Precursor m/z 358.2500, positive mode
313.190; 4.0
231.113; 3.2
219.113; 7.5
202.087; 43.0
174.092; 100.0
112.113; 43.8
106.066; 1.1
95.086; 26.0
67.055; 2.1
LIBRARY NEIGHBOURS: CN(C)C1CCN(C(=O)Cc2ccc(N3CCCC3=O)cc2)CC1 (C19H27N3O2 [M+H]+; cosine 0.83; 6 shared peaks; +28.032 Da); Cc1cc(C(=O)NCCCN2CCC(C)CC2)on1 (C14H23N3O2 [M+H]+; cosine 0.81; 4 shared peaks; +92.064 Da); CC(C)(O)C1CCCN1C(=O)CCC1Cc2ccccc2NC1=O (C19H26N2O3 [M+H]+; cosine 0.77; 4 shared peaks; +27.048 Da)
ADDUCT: [M+H]+
FORMULA: C21H31N3O2
PRECURSOR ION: C21H32N3O2+
SMILES: CN(C)C1(CNC(=O)Cc2ccc(N3CCCC3=O)cc2)CCCCC1
INSTRUMENT: Bruker timsTOF Pro 2
COLLISION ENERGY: 40 eV
CCS: 187.4
